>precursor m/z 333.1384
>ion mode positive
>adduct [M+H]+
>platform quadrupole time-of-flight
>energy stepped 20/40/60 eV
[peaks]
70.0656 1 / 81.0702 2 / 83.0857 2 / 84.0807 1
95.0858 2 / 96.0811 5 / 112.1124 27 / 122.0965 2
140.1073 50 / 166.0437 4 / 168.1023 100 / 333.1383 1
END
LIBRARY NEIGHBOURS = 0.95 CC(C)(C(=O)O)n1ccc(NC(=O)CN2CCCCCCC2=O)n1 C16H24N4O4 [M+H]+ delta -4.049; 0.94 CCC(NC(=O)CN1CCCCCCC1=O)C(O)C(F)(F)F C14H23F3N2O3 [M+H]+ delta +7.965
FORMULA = C16H20N4O2S
FRAGMENTS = 168.1023 C9H14NO2+, 140.1073 C8H14NO+, 112.1124 C7H14N+
RDBE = 9
GROUPS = amide; lactam; thiazole
SMILES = O=C(CN1CCCCCCC1=O)Nc1nc(-c2ccc[nH]2)cs1
